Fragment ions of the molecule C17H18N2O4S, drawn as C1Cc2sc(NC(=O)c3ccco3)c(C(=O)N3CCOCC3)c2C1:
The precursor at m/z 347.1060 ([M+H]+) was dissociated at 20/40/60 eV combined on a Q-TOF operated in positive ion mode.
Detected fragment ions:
STRONG, above 30% of base peak: 260.038 [C13H10NO3S+] 95.013 [C5H3O2+]
MEDIUM, 5-30%: 88.076 [C4H10NO+] 192.012 [C9H6NO2S+]
WEAK, below 5%: 204.050 [C11H10NOS+] 232.044 [C12H10NO2S+]
Collision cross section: 251.2
